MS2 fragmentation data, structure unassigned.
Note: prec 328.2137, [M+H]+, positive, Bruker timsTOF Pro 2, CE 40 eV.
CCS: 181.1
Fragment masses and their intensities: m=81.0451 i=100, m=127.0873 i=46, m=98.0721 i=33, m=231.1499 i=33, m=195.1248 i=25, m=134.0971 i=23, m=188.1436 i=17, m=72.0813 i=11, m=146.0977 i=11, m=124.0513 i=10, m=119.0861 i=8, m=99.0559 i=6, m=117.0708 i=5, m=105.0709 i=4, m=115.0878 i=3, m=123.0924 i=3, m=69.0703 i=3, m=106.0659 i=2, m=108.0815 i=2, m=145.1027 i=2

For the [M+H]+ case the neutral comes to 328.2137 - 1.0073 = 327.2064 Da.
Mass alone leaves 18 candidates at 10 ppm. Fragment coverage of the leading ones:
C18H25N5O +1.6 ppm, 100%
C15H26FN5O2 -1.9 ppm, 91%
C15H29N5OS -8.7 ppm, 91%
The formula C18H25N5O best accounts for the observed fragments, at +1.6 ppm and RDBE 9.
The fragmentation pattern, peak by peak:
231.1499 C14H19N2O+, loss of C4H7N3
195.1248 C9H15N4O+, loss of C9H11N
188.1436 C13H18N+, loss of C5H8N4O
134.0971 C9H12N+, loss of C9H14N4O
127.0873 C6H11N2O+, loss of C12H15N3
98.0721 C4H8N3+, loss of C14H18N2O
81.0451 C4H5N2+, loss of C14H21N3O
Which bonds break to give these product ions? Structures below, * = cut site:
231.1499 *C(=O)NCC(CC)N1CCc2ccccc2C1
195.1248 *C(CC)CNC(=O)NCc1cc[nH]n1
188.1436 *CC(CC)N1CCc2ccccc2C1
134.0971 *N1CCc2ccccc2C1
The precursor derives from 3-[(1H-pyrazol-3-yl)methyl]-1-[2-(1,2,3,4-tetrahydroisoquinolin-2-yl)butyl]urea (C18H25N5O), SMILES N1(C(CC)CNC(=O)NCc2cc[nH]n2)CCc2ccccc2C1.
